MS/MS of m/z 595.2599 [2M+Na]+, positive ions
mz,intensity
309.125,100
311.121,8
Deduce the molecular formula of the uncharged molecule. C13H22N2O3S. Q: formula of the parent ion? C26H44N4NaO6S2+. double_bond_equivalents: 4. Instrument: Bruker timsTOF Pro 2. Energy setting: 20/40/60 eV combined. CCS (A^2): 238.7.
